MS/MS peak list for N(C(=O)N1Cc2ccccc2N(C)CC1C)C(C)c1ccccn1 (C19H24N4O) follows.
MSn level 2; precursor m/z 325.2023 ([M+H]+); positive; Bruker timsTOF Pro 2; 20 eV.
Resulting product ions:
325.203 | 4 / 177.139 | 100 / 160.113 | 5 / 149.072 | 82 / 106.066 | 11
